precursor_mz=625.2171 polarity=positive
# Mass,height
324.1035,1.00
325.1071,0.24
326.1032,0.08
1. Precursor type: [2M+Na]+
2. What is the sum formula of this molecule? C17H19NO2S
3. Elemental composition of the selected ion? C34H38N2NaO4S2+
4. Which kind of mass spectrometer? Bruker timsTOF Pro 2
5. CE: 20 eV
6. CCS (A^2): 247.3
